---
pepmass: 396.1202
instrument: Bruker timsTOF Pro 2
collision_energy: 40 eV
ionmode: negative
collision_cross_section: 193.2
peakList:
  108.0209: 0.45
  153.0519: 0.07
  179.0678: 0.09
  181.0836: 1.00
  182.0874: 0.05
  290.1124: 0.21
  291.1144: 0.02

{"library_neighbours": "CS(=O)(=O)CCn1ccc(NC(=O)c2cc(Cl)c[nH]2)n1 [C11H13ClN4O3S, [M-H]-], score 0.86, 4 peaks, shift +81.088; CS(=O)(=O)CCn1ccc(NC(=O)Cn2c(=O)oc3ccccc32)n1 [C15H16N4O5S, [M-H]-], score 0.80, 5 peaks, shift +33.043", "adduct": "[M-H]-", "candidate_formulas": "C18H21F2N3O3S (+0.8 ppm), C26H17F2NO (-0.9 ppm), C12H24Cl2F3N5O2 (+3.9 ppm), C13H24N3O9P (+6.2 ppm); 142 CHNOPSFCl formulas within 10 ppm", "formula": "C18H21F2N3O3S", "fragments": "181.0836 C11H11F2-, 179.0678 C11H9F2-, 108.0209 C4H2N3O-", "smiles": "CS(=O)(=O)CCn1ccc(NC(=O)C2(c3cc(F)cc(F)c3)CCCC2)n1"}
